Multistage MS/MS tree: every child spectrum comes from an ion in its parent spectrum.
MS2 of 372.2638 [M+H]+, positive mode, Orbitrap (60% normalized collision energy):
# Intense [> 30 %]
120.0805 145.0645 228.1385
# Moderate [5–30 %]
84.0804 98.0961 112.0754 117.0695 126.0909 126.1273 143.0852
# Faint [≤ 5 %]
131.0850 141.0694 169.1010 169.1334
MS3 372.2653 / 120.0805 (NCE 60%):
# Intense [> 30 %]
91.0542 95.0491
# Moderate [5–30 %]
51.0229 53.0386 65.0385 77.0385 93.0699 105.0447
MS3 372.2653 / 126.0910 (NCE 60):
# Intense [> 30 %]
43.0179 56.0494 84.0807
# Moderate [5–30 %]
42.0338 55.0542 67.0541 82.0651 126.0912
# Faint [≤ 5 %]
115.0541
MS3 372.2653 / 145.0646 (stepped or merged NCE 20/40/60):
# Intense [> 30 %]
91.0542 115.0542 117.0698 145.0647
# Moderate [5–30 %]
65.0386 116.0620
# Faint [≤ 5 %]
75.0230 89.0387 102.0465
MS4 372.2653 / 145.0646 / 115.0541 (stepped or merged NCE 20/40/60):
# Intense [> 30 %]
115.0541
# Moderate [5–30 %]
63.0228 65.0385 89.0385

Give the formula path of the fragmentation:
C22H34N3O2+, minus C14H24N2O2 gives C8H10N+
C22H34N3O2+, minus C15H22N2O gives C7H12NO+
C22H34N3O2+, minus C12H25N3O gives C10H9O+, minus CH2O gives C9H7+
Molecular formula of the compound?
C22H33N3O2
Predicted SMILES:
CC(=O)NC(CC(=O)N1CCCC1CN1CCCCC1)c1ccc(C)cc1
